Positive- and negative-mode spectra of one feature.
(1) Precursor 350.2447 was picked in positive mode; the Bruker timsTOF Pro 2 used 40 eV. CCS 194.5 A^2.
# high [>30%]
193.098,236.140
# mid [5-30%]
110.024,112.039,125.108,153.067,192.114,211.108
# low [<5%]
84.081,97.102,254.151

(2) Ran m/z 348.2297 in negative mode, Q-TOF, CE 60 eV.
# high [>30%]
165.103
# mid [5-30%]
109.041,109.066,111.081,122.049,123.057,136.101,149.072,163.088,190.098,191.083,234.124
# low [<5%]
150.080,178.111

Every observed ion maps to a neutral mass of 349.2374 from 350.2447 as [M+H]+, 349.2370 from 348.2297 as [M-H]-.
1. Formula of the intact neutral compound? C19H31N3O3
2. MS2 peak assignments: from the [M+H]+ precursor, 236.140 C12H18N3O2+; 193.098 C10H13N2O2+; 192.114 C10H14N3O+; 125.108 C7H13N2+; 112.039 C5H6NO2+
3. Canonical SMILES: Cc1nc(C(C)(C)C)[nH]c(=O)c1C(=O)NCCOC1CCCCC1C
4. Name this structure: 2-tert-butyl-4-methyl-N-{2-[(2-methylcyclohexyl)oxy]ethyl}-6-oxo-1,6-dihydropyrimidine-5-carboxamide
